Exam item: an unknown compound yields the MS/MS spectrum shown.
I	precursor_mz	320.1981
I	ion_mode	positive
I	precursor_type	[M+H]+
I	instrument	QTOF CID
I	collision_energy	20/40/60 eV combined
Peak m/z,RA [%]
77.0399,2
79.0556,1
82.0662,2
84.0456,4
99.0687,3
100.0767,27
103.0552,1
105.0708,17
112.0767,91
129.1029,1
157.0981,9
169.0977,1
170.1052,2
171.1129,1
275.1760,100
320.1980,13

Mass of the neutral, [M+H]+ basis: 320.1981 - 1.0073 = 319.1908 Da
There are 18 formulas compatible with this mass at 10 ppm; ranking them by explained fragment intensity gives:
C17H25N3O3 +3.9 ppm, 100%
C10H25N9OS +1.7 ppm, 99%
C11H26N7O2P +7.1 ppm, 99%
Note: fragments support C17H25N3O3 best. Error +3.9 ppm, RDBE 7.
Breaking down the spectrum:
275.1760 C16H23N2O2+, loss of formamide (or NH3 + CO) (CH3NO)
157.0981 C7H13N2O2+, loss of C10H13NO
112.0767 C6H10NO+, loss of C11H16N2O2
105.0708 C8H9+, loss of C9H17N3O3
100.0767 C5H10NO+, loss of C12H16N2O2; methylene-morpholinium
84.0456 C4H6NO+, loss of C13H20N2O2
Top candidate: (2R,3S)-2-methyl-4-({methyl[(2-methylphenyl)methyl]carbamoyl}methyl)morpholine-3-carboxamide, C17H25N3O3, SMILES Cc1ccccc1CN(C)C(=O)CN1CCOC(C)C1C(N)=O
